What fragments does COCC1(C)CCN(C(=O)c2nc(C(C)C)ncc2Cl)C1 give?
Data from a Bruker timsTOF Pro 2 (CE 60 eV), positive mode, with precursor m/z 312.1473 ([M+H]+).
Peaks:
77.039|4 = C6H5+; 79.054|10 = C6H7+; 80.049|3 = C5H6N+; 81.057|3 = C5H7N+; 81.070|7 = C6H9+; 82.065|47 = C5H8N+; 85.979|91; 96.081|9 = C6H10N+; 97.088|6 = C6H11N+; 112.990|100 = C4H2ClN2+; 141.022|5 = C6H6ClN2+; 142.029|5; 155.037|11 = C7H8ClN2+; 157.053|5 = C7H10ClN2+.
Collision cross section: 169.2
